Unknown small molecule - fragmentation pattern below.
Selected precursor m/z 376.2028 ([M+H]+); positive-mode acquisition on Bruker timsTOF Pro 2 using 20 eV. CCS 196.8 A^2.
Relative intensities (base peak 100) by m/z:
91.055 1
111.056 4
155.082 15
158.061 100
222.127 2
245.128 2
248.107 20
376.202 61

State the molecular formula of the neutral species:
C23H25N3O2
Structural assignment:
Cn1cc(C(=O)N2CC3OCCN(Cc4ccccc4)C3C2)c2ccccc21
